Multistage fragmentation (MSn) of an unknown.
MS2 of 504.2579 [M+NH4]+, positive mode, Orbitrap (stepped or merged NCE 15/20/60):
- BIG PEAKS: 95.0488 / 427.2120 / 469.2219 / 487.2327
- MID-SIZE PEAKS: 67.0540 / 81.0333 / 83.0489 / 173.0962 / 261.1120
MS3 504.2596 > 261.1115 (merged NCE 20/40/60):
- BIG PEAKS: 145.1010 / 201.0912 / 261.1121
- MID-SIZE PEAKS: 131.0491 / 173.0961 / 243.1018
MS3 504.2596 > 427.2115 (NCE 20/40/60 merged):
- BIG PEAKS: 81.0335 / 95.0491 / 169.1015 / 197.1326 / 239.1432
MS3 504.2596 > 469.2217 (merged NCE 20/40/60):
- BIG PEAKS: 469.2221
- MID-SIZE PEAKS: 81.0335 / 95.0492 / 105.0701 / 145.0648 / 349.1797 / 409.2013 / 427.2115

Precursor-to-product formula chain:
C27H38NO8+ -(C12H21NO4)-> C15H17O4+
C27H38NO8+ -(C2H7NO2)-> C25H31O6+
C27H38NO8+ -(H5NO)-> C27H33O7+
What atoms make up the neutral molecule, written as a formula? C27H34O8. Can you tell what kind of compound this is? Lipids and lipid-like molecules > Prenol lipids > Triterpenoids. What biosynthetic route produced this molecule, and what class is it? Terpenoids; Triterpenoids; Limonoids. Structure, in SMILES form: C=C1C2CCC3(C)C(c4ccoc4)OC(=O)CC13OC1CC(=O)C(C)(C)C(C(O)C(=O)OC)C12C. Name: Methyl 6-hydroxyangolensate.
